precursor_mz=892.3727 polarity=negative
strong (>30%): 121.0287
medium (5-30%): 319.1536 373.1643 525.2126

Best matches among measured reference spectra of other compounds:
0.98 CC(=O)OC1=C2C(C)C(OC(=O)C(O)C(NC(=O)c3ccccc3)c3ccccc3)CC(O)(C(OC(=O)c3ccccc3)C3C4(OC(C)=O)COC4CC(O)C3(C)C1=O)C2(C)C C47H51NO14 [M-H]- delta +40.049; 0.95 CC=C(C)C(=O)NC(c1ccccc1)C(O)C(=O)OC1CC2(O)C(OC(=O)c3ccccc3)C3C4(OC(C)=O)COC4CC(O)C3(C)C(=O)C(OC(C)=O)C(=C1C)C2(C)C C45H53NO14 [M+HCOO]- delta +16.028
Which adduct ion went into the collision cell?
[M+HCOO]-
Molecular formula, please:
C46H57NO14
What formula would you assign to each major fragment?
525.2126 C29H33O9-, 319.1536 C18H23O5-, 121.0287 C7H5O2-
Groups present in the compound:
ester, amide, ketone, alcohol, benzene ring
Suggested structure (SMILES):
CCCCCC(=O)NC(c1ccccc1)C(O)C(=O)OC1CC2(O)C(OC(=O)c3ccccc3)C3C4(OC(C)=O)COC4CC(O)C3(C)C(=O)C(OC(C)=O)C(=C1C)C2(C)C
Compound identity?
Taxol C
Literature-reported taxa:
Taxus cuspidata, Taxus baccata, Taxus wallichiana, among others
Which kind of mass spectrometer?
Orbitrap ID-X
Collision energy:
NCE 20
